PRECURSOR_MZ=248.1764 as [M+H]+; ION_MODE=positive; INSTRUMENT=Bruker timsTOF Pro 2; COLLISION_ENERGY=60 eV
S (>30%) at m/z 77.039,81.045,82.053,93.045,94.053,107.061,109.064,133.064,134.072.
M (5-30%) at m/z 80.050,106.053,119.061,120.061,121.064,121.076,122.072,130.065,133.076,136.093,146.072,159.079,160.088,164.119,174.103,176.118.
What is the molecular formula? C14H21N3O. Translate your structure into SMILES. CC(C)Cc1cc(N2CC3CC3(CO)C2)ncn1.
